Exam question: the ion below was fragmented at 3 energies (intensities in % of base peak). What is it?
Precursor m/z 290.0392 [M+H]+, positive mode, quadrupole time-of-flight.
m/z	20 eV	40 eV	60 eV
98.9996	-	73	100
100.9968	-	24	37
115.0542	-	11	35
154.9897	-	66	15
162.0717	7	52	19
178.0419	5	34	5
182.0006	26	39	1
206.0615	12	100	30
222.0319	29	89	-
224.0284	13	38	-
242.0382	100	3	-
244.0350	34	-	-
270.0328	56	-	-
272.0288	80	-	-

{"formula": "C12H10ClF2NO3", "smiles": "CC1(C(=O)Nc2ccc(Cl)c(C(=O)O)c2)CC1(F)F"}
